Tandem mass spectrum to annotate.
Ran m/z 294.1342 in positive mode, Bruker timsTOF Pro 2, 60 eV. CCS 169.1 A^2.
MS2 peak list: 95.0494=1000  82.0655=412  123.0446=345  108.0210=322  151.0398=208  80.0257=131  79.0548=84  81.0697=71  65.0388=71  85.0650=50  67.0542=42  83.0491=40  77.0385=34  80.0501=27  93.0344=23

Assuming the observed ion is [M+H]+, M is 294.1342 - 1.0073 = 293.1269 Da.
Elemental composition C15H19NO5 (+2.0 ppm, RDBE 7), picked from 22 formulas within 10 ppm.
Proposed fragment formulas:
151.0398 C8H7O3+, loss of C7H13NO2
123.0446 C7H7O2+, loss of C8H13NO3
108.0210 C6H4O2+, loss of C9H16NO3
95.0494 C6H7O+, loss of C9H13NO4
82.0655 C5H8N+, loss of C10H12O5
80.0257 C5H4O+, loss of C10H16NO4
79.0548 C6H7+, loss of C9H13NO5
Bond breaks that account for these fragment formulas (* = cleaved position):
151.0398 *C(=O)c1cc(OC)ccc1O
123.0446 *c1cc(OC)ccc1O
108.0210 *Oc1ccc(O)c(*)c1
95.0494 *c1ccc(O)c(*)c1
Pretty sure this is COc1ccc(O)c(C(=O)N2CCC(CC(=O)O)CC2)c1 - formula checks out as C15H19NO5.
